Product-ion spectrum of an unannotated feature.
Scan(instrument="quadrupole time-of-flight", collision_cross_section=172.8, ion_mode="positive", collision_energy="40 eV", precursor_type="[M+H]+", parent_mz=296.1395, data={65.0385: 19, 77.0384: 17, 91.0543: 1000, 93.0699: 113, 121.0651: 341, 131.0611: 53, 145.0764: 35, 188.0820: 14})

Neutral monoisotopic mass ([M+H]+): 296.1395 - 1.0073 = 295.1322 Da
With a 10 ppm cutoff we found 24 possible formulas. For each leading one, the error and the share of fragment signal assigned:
C17H17N3O2 +0.5 ppm, 100%
C10H17N9S -1.8 ppm, 100%
C12H18ClN7 +3.4 ppm, 100%
C15H16F3N3 +8.8 ppm, 100%
C13H13N9 +9.6 ppm, 100%
Same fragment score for C17H17N3O2 and C13H13N9; reported formula C17H17N3O2 (error +0.5 ppm, RDBE 11).
Interpreting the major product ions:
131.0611 C8H7N2+, loss of C9H11NO2
121.0651 C8H9O+, loss of C9H9N3O
93.0699 C7H9+, loss of C10H9N3O2
91.0543 C7H7+, loss of C10H11N3O2; benzyl/tropylium
Likely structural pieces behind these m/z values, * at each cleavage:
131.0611 *Cn1ncc2ccccc21
121.0651 *Cc1ccccc1OC
93.0699 *Cc1ccccc1*
91.0543 *Cc1ccccc1*
Our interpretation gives 2-(1H-indazol-1-yl)-N-[(2-methoxyphenyl)methyl]acetamide (C17H17N3O2): COc1ccccc1CNC(=O)Cn1ncc2ccccc21
